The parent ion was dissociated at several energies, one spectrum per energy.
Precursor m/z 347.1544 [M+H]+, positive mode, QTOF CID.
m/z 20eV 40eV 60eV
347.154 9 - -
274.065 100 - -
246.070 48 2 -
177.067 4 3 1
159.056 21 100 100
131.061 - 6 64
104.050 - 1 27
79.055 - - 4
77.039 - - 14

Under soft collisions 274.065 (C13H12N3O2S+) leads; under hard collisions 159.056 (C9H7N2O+) leads.
- Annotate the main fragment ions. 274.065 C13H12N3O2S+, 246.070 C12H12N3OS+, 159.056 C9H7N2O+, 131.061 C8H7N2+
- Proposed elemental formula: C17H22N4O2S
- Structure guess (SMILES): CCC(C)NC(=O)C1CSCN1C(=O)c1cn2ccc(C)cc2n1
